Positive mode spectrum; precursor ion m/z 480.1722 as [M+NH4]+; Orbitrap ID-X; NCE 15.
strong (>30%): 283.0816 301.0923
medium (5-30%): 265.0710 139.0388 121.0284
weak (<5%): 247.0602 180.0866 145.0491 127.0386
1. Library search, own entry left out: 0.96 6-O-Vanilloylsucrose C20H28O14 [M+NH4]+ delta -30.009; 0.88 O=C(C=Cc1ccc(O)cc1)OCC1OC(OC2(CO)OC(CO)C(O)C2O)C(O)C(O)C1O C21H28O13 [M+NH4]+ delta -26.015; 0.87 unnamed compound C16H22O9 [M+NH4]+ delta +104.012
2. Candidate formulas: C30H23O3P (-0.2 ppm), C20H30O8S2 (+0.4 ppm), C19H26O13 (+2.2 ppm), C19H25F6O4P (-2.4 ppm), C10H27F4N8O2PS2 (+2.5 ppm); 160 CHNOPSFCl formulas within 5 ppm
3. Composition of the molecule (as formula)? C19H26O13
4. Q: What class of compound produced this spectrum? Organooxygen compounds / Carbohydrates and carbohydrate conjugates
5. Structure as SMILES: O=C(OCC1OC(OC2(CO)OC(CO)C(O)C2O)C(O)C(O)C1O)c1ccc(O)cc1
6. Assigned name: beta-D-Fructofuranosyl 6-O-(4-hydroxybenzoyl)-alpha-D-glucopyranoside
